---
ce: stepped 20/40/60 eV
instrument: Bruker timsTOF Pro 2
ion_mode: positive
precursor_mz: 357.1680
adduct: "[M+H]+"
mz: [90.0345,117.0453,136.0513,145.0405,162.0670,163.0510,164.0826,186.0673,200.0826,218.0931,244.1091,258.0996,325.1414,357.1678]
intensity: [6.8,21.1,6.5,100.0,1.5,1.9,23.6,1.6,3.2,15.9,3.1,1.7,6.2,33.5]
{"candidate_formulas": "C14H29FN2O3S2 (+1.0 ppm), C17H20N6O3 (+2.9 ppm), C12H29ClN6S2 (+6.6 ppm), C19H29ClO2S (+8.5 ppm), C7H21ClF4N10 (+9.0 ppm); 67 CHNOPSFCl formulas within 10 ppm", "formula": "C17H20N6O3", "precursor_ion": "C17H21N6O3+", "neutral_losses": "CH4O (methanol) to 325.1414", "smiles": "c1ccc2nc(C(=O)N3CC(OC)CC3c3n[nH]c(=O)n3CC)cn2c1"}
